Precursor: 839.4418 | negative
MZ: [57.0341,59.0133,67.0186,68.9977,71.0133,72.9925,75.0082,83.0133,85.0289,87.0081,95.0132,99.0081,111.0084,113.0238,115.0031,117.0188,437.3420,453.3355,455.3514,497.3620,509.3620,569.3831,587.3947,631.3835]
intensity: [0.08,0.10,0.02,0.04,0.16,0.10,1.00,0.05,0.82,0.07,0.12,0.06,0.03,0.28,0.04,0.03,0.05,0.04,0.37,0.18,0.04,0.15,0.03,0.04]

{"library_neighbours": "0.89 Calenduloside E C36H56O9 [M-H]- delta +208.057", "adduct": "[M+HCOO]-", "neutral_mass": "794.4453", "formula": "C42H66O14", "smiles": "CC1(C)CCC2(C(=O)OC3OC(CO)C(O)C(O)C3O)CCC3(C)C(=CCC4C5(C)CCC(OC6OC(C(=O)O)C(O)C(O)C6O)C(C)(C)C5CCC43C)C2C1", "name": "Wedelin", "instrument": "Orbitrap ID-X", "collision_energy": "60% (normalized)"}
